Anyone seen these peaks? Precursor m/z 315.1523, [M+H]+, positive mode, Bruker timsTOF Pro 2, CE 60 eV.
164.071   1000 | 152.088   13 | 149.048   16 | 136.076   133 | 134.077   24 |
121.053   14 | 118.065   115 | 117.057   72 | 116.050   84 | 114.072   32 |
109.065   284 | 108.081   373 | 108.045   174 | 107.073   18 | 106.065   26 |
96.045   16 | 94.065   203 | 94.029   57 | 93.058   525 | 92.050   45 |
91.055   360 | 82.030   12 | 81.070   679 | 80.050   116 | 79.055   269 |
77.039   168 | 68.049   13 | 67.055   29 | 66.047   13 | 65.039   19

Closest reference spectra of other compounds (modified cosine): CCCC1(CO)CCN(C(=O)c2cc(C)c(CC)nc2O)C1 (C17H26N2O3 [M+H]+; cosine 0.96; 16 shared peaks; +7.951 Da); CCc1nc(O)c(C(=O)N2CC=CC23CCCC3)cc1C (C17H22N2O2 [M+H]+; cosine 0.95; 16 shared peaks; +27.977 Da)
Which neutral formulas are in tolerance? C15H20F2N2O3 (+2.6 ppm), C13H17F3N6 (-5.3 ppm), C10H21ClF2N6O (+5.3 ppm), C16H27O2PS (-6.1 ppm), C10H23FN4O4S (+8.3 ppm); 39 CHNOPSFCl formulas within 10 ppm
Provide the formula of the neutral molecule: C15H20F2N2O3
For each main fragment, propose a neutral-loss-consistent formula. 136.076 C8H10NO+; 108.081 C7H10N+; 108.045 C6H6NO+; 94.065 C6H8N+; 93.058 C6H7N+
Interpret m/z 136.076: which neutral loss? C7H11F2NO2
Number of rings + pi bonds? 6
Output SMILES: c1(O)nc(CC)c(C)cc1C(=O)N1CCC(O)(C(F)F)CC1
